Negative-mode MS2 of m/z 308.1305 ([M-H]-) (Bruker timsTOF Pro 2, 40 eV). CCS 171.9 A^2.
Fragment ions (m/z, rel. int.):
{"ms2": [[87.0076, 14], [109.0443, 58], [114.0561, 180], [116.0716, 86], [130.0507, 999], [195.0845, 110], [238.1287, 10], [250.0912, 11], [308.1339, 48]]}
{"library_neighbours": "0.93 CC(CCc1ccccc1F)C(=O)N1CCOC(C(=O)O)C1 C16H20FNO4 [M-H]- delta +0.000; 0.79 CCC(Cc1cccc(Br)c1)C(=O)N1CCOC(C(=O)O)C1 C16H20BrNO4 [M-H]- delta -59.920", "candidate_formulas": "C16H20FNO4 (+0.5 ppm), C12H19N7OS (+1.9 ppm), C14H25F2NS2 (-6.1 ppm), C13H20N5O2P (+7.5 ppm); 30 CHNOPSFCl formulas within 10 ppm", "formula": "C16H20FNO4", "rdbe": "7", "smiles": "CC(CCc1cccc(F)c1)C(=O)N1CCOC(C(=O)O)C1", "name": "4-[4-(3-fluorophenyl)-2-methylbutanoyl]morpholine-2-carboxylic acid"}
